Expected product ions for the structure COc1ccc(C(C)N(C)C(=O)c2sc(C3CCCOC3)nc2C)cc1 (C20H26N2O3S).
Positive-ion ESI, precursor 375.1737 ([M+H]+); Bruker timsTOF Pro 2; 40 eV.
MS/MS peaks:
strong (>30%): 241.102 223.091 [C11H15N2OS+] 171.060 [C7H11N2OS+] 135.081 [C9H11O+]
medium (5-30%): 239.086 211.091 [C10H15N2OS+] 210.061 [C10H12NO2S+] 192.049 [C10H10NOS+] 184.080 [C9H14NOS+] 169.044 [C7H9N2OS+] 166.069 [C9H12NS+] 164.054 [C9H10NS+] 140.017 [C6H6NOS+] 114.038 [C5H8NS+] 112.023 [C5H6NS+]
weak (<5%): 375.175 [C20H27N2O3S+] 195.059 [C9H11N2OS+] 182.064 [C9H12NOS+] 157.044 [C6H9N2OS+] 105.071 [C8H9+]
Collision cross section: 192.5
